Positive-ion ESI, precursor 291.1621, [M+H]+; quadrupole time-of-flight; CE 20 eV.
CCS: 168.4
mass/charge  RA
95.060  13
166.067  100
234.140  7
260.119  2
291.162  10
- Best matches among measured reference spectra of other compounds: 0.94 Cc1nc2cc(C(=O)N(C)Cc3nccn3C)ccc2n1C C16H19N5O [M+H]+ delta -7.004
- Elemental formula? C15H19FN4O
- What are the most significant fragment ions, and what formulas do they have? 166.067 C9H9FNO+; 95.060 C5H7N2+
- Anyone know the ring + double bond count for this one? 8
- Identified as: 4-(dimethylamino)-2-fluoro-N-methyl-N-[(1-methyl-1H-imidazol-2-yl)methyl]benzamide
- Predicted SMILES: CN(Cc1nccn1C)C(=O)c1ccc(N(C)C)cc1F
